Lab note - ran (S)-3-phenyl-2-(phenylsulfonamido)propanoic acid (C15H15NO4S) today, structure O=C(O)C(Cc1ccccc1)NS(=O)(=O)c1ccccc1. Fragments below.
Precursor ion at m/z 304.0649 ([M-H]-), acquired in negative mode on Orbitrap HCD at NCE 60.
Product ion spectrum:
63.9617 / 1.00
72.0084 / 0.05
78.9726 / 0.03
79.9804 / 0.04
92.0498 / 0.35
93.0337 / 0.20
141.0005 / 0.77
156.0113 / 0.32
